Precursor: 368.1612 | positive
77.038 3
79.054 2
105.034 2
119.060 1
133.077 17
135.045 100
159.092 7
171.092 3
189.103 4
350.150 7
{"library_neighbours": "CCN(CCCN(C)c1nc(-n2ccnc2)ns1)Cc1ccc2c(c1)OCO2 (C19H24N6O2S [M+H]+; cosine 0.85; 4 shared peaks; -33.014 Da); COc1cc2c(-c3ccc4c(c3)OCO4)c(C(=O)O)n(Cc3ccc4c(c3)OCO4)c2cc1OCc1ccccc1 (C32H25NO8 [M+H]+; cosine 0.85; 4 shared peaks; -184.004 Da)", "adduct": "[M+H]+", "candidate_formulas": "C15H24F3N3O2S (-0.6 ppm), C20H21N3O4 (+2.0 ppm), C8H18F5N9O2 (+9.7 ppm); 74 CHNOPSFCl formulas within 10 ppm", "formula": "C20H21N3O4", "fragments": "350.150 C20H20N3O3+; 189.103 C11H13N2O+; 159.092 C10H11N2+; 135.045 C8H7O2+; 133.077 C8H9N2+", "neutral_losses": "H2O (water) to 350.150", "diagnostic_ions": "135.045 = methylenedioxybenzyl or methoxybenzoyl; 77.038 = phenyl", "groups": "amide; lactam; aniline nitrogen; benzene ring", "smiles": "C(NC(=O)CN1CC(C)C(=O)Nc2ccccc21)c1ccc2c(c1)OCO2", "instrument": "Bruker timsTOF Pro 2", "collision_energy": "40 eV", "ccs": "193.6"}
